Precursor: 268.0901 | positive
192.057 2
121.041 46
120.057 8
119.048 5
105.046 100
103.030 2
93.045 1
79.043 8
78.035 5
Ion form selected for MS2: [M+H]+
Formula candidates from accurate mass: C15H13N3S (-0.7 ppm), C12H11F2N3O2 (+3.3 ppm), C6H13F4N3O4 (-5.2 ppm), C8H18N3O3PS (+8.1 ppm); 19 CHNOPSFCl formulas within 10 ppm
Formula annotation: C12H11F2N3O2
Suggested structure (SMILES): c1cnccc1-c1noc(C(F)(F)C2(O)CCC2)n1
Instrument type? Bruker timsTOF Pro 2
CE: 60 eV
